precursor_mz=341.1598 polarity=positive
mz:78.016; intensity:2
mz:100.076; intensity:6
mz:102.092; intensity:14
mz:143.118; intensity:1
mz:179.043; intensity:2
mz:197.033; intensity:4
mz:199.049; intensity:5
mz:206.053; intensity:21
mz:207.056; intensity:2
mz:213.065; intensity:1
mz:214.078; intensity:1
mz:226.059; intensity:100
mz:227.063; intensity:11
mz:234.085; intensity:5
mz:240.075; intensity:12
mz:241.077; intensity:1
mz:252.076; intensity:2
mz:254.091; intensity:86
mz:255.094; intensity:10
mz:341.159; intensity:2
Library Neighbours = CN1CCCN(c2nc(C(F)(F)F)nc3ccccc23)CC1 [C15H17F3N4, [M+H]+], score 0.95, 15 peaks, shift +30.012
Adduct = [M+H]+
Formula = C16H19F3N4O
Precursor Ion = C16H20F3N4O+
Fragments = 254.091 C12H11F3N3+; 226.059 C10H7F3N3+; 102.092 C5H12NO+
Smiles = OCCN1CCCN(c2nc(C(F)(F)F)nc3ccccc23)CC1
Instrument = Bruker timsTOF Pro 2
Collision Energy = 40 eV
